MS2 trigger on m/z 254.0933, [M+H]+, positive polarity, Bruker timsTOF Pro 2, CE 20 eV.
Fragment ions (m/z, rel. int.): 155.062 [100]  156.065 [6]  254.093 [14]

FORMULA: C14H11N3O2
PRECURSOR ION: C14H12N3O2+
SMILES: N#Cc1c(CN2C(=O)CCC2=O)cn2ccccc12
